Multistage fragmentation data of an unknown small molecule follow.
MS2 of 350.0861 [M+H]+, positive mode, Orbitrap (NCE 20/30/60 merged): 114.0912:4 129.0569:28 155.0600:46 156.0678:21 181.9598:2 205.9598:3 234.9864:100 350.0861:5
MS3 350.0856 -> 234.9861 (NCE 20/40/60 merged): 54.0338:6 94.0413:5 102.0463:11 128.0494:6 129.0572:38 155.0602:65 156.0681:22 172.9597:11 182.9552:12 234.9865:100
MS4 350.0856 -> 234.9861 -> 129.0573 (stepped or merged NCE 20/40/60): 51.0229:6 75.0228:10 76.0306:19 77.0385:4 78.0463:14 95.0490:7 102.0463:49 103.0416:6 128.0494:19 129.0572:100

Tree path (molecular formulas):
C16H21BrN3O+ -(C6H13NO)-> C10H8BrN2+
Formula: C16H20BrN3O
Smiles: CCC1CN(Cc2cnn(-c3ccc(Br)cc3)c2)CC1O
